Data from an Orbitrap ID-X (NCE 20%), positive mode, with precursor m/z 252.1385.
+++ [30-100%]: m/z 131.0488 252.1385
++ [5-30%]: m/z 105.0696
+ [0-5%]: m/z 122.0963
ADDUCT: [M+H]+
FORMULA: C17H17NO
FRAGMENTS: 131.0488 C9H7O+; 105.0696 C8H9+
CLASS: Cinnamic acids and derivatives / Cinnamic acid amides
SMILES: O=C(C=Cc1ccccc1)NCCc1ccccc1
NAME: N-Phenethylcinnamamide
REPORTED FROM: Acmella radicans, Spilanthes radicans, Clausena lansium, among others
